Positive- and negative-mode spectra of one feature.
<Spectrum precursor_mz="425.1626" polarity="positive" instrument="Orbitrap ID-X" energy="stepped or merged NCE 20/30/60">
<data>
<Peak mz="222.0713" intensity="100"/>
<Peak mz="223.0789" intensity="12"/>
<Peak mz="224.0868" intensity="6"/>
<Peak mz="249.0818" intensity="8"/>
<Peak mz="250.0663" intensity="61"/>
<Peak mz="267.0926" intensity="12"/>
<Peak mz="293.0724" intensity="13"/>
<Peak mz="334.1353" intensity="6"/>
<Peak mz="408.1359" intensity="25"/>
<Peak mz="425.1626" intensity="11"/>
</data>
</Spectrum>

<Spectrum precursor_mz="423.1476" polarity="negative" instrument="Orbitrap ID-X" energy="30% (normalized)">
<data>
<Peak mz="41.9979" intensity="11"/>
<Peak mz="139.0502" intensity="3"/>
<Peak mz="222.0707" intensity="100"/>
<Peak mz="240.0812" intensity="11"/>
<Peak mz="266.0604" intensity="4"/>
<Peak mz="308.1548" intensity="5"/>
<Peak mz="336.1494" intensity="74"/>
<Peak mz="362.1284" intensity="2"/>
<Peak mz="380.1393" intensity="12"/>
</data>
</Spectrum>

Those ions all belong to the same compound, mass 424.1553 from 425.1626 as [M+H]+; 424.1549 from 423.1476 as [M-H]-.
formula: C22H21FN4O4
fragments: from the [M-H]- precursor, 41.9979 CNO-
name: EiM08-22274
smiles: NC(=O)NCCCC(NC(=O)c1cc(-c2ccc(F)cc2)nc2ccccc12)C(=O)O
